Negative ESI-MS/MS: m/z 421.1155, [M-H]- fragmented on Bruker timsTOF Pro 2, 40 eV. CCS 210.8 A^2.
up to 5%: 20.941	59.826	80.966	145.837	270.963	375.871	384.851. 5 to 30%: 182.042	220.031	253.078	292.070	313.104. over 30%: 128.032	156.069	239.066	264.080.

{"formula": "C19H20F2N4O3S", "smiles": "CN(C)S(=O)(=O)c1ccc2c(c1)nc(CCC(=O)Nc1ccc(F)c(F)c1)n2C"}
